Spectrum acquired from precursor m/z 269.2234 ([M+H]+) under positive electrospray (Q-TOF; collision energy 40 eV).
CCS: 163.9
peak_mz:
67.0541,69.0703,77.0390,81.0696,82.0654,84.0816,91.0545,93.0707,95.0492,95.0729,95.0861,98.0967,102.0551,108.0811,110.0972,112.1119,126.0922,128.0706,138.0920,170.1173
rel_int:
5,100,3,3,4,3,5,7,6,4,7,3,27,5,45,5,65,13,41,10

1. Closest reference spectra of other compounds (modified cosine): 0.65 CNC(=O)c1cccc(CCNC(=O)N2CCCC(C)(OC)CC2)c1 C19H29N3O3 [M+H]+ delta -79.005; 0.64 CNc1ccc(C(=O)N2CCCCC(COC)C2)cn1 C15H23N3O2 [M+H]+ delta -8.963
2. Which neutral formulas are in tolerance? C15H28N2O2 (+3.9 ppm), C10H26F2N6 (-9.6 ppm), C8H25FN8O (+9.6 ppm)
3. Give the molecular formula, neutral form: C15H28N2O2
4. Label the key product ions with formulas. 126.0922 C7H12NO+, 110.0972 C7H12N+, 69.0703 C5H9+
5. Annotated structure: COCC1CCCCN(C(=O)N(C)C2CCCC2)C1
